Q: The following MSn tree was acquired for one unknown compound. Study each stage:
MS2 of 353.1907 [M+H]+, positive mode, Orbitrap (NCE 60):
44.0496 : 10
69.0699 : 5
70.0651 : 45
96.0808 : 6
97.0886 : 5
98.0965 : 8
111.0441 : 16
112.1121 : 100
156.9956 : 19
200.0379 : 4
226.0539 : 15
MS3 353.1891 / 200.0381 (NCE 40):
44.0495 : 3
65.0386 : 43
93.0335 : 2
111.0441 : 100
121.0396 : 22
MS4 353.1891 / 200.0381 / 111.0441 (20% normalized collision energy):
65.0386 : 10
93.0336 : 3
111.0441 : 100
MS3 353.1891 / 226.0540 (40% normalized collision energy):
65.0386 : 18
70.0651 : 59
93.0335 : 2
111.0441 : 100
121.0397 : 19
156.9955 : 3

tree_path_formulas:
C18H29N2O3S+, minus C10H19N gives C8H10NO3S+
C18H29N2O3S+, minus C8H17N gives C10H12NO3S+
1. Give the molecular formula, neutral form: C18H28N2O3S
2. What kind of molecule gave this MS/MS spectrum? Benzenoids > Benzene and substituted derivatives > Benzenesulfonamides
3. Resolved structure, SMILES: CC1CCN(CCC2CCCN2S(=O)(=O)c2cccc(O)c2)CC1
